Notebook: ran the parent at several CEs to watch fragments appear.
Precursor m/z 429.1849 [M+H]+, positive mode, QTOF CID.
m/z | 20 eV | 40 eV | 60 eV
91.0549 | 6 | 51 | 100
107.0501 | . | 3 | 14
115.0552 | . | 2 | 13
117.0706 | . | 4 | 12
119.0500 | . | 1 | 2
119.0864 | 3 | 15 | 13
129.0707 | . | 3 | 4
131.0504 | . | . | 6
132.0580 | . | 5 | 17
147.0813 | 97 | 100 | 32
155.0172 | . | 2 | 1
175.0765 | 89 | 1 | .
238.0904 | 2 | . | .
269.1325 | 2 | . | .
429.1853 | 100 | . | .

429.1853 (C23H29N2O4S+) dominates at low energy and 91.0549 (C7H7+) at high energy.
Q: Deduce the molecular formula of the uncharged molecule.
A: C23H28N2O4S
Q: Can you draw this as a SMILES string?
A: c1(C2(C(=O)NC3CCN(S(=O)(=O)c4ccc(C)cc4)CC3)CC2)ccccc1OC
